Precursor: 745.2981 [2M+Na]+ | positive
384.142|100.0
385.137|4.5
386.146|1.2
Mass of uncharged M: 361.1539
Give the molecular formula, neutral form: C20H19N5O2
Fragment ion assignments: 384.142 C20H19N5NaO2+
Which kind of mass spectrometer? Bruker timsTOF Pro 2
CE: 40 eV
Collision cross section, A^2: 267.1
